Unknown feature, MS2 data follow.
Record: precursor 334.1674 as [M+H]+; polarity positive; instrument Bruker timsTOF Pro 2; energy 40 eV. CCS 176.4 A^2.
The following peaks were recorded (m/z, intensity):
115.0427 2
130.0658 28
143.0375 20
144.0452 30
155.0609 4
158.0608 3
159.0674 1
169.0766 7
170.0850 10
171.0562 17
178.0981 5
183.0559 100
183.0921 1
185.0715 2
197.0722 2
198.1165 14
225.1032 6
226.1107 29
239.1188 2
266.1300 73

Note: [M+H]+ assumed; M = 334.1674 - 1.0073 = 333.1601 Da.
Q: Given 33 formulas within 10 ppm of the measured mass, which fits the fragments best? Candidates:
C16H20FN5O2 +0.1 ppm, 80%
C11H21ClFN9 +2.6 ppm, 89%
C19H19N5O +3.5 ppm, 100%
Highest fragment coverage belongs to C19H19N5O, which deviates by +3.5 ppm and has RDBE 13.
Peak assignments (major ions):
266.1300 C16H16N3O+, loss of C3H4N2
183.0559 C11H7N2O+, loss of C8H13N3
171.0562 C10H7N2O+, loss of C9H13N3
144.0452 C9H6NO+, loss of C10H14N4
130.0658 C9H8N+, loss of C10H12N4O
Which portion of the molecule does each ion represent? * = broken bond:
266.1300 *CC1CCCN1C(=O)c1cc2ccccc2n1CC#N
183.0559 *C(=O)c1cc2ccccc2n1CC#N
144.0452 *C(=O)c1cc2ccccc2n1*
130.0658 *Cn1c(*)cc2ccccc21
Structure: N#CCn1c(C(=O)N2CCCC2Cn2cccn2)cc2ccccc21 (C19H19N5O).
